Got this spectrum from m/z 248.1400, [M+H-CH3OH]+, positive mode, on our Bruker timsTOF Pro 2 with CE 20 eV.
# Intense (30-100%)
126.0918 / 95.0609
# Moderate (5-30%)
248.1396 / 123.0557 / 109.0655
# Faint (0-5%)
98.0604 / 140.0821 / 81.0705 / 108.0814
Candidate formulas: C14H21N3O3 (+2.3 ppm), C12H26NO4P (-3.6 ppm), C14H24ClF2N (+8.6 ppm); 11 CHNOPSFCl formulas within 10 ppm. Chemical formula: C14H21N3O3. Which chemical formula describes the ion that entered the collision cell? C13H18N3O2+. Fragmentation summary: 126.0918 C7H12NO+; 123.0557 C6H7N2O+; 109.0655 C7H9O+; 98.0604 C5H8NO+; 95.0609 C5H7N2+. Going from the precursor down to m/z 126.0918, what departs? C6H6N2O. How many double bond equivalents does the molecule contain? 6. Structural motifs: amide; methoxy; pyrazole. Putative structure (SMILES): COC(C(=O)NC1CCOC1C1CC1)c1cnn(C)c1.
